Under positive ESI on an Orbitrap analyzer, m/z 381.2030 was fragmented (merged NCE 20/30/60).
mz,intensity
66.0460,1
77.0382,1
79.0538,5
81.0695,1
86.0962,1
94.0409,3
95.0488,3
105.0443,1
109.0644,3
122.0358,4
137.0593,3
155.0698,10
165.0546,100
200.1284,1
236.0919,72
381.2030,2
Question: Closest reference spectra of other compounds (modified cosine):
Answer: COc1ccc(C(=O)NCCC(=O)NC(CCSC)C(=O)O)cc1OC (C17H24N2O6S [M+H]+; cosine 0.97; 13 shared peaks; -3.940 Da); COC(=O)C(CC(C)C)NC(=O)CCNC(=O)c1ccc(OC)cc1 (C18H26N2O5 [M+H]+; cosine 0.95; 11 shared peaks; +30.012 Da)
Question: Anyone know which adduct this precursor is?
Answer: [M+H]+
Question: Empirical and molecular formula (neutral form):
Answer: C19H28N2O6
Question: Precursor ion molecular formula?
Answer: C19H29N2O6+
Question: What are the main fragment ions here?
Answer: 236.0919 C12H14NO4+; 165.0546 C9H9O3+; 155.0698 C8H11O3+
Question: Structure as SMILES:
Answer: COC(=O)C(CC(C)C)NC(=O)CCNC(=O)c1ccc(OC)c(OC)c1
